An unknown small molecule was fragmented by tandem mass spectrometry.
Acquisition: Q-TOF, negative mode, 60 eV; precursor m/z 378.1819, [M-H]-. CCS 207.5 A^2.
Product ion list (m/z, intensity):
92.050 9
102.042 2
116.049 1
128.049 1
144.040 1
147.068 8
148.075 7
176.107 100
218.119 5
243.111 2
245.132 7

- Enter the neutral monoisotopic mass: 379.1896
- Precursor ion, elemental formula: C22H24N3O3-
- Which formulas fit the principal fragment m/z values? 176.107 C11H14NO-, 147.068 C9H9NO-, 92.050 C6H6N-
- Empirical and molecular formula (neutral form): C22H25N3O3
- IHD? 12
- Candidate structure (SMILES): CCN(CC)C(=O)c1ccc(C(=O)NC2CCN(c3ccccc3)C2=O)cc1
